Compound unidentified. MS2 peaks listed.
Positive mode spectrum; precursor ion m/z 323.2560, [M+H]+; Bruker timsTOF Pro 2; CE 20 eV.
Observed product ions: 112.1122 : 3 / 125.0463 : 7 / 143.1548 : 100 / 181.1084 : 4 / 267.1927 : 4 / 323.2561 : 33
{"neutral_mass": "322.2481", "fragments": "181.1084 C8H13N4O+, 143.1548 C8H19N2+, 125.0463 C4H5N4O+", "formula": "C16H30N6O", "rdbe": "5", "groups": "tertiary amine; urea; pyrrolidine", "smiles": "CC(C)N1CCC(N(C)C(=O)NCc2ncnn2C(C)(C)C)C1"}
